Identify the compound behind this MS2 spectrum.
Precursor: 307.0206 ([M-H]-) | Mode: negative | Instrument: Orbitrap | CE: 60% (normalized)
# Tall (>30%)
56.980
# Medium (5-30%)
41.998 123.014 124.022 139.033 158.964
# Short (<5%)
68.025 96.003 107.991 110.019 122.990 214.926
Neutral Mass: 308.0289
Precursor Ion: C13H11N2O3S2-
Fragments: 139.033 C6H7N2S-; 124.022 C6H6NS-; 123.014 C6H5NS-; 122.990 C6H3OS-; 41.998 CNO-
Diagnostic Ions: 41.998 = cyanate
Formula: C13H12N2O3S2
Rdbe: 9
Groups: carboxylic acid; amide; thiophene
Smiles: c1csc(CC(=O)NN=C(C)c2ccc(C(=O)O)s2)c1
Name: 5-[N-(2-thienylacetyl)ethanehydrazonoyl]-2-thiophenecarboxylic acid
